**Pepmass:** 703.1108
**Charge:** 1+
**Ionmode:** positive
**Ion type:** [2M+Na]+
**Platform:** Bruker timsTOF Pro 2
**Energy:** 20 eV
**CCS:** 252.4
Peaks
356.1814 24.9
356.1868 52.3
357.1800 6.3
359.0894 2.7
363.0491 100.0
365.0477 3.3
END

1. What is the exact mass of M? 340.0606
2. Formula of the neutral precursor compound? C14H11F3N4OS
3. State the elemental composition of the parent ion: C28H22F6N8NaO2S2+
